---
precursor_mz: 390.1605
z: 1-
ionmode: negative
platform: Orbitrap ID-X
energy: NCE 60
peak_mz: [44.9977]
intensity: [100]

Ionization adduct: [M+HCOO]-. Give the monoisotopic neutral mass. 345.1623. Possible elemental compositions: C17H23N5OS (-0.1 ppm), C11H22F3N5O4 (-0.3 ppm), C14H21F2N5O3 (+3.0 ppm), C18H24N3O2P (+4.9 ppm); 25 CHNOPSFCl formulas within 5 ppm. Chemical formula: C17H23N5OS. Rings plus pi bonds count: 9. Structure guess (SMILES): O=C(NC1CCCCC1)N1CCN(c2ncnc3sccc23)CC1.
